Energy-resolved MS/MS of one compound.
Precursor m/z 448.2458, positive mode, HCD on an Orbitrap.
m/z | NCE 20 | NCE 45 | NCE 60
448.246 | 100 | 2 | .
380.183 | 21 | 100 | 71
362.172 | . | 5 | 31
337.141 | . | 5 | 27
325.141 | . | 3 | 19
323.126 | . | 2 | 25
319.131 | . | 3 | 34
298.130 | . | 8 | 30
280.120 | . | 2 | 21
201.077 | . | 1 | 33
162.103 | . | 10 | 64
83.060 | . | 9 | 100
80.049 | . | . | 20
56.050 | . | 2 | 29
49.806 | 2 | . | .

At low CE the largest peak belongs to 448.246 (C24H30N7O2+); by high CE, 83.060 (C4H7N2+) is largest.
Q: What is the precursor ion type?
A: [M+H]+
Q: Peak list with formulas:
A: 380.183 C19H22N7O2+, 362.172 C19H20N7O+, 337.141 C17H17N6O2+, 323.126 C16H15N6O2+, 319.131 C17H15N6O+, 280.120 C15H14N5O+, 201.077 C10H9N4O+, 162.103 C9H12N3+
Q: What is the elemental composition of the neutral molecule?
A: C24H29N7O2
Q: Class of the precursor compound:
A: Organoheterocyclic compounds > Diazinanes > Piperazines
Q: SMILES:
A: CC(=O)c1c(C)c2cnc(Nc3ccc(N4CCNCC4)cn3)nc2n(C2CCCC2)c1=O
Q: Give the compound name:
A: Palbociclib
